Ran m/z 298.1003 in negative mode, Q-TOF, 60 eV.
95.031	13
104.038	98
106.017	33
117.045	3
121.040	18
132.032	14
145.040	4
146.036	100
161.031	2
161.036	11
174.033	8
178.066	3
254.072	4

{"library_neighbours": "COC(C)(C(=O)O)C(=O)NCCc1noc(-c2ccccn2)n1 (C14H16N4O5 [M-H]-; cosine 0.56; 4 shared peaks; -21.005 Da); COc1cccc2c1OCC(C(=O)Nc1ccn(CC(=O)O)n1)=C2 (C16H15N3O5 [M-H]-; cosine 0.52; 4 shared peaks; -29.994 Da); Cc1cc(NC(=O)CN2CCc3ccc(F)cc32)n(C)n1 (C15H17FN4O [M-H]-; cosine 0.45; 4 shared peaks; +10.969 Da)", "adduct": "[M-H]-", "formula": "C16H14FN3O2", "fragments": "146.036 C7H4N3O-; 132.032 C7H4N2O-; 121.040 C6H5N2O-; 106.017 C5H2N2O-; 104.038 C6H4N2-", "smiles": "Cn1cc(C(=O)NCc2cccc(F)c2)c(-c2ccoc2)n1"}
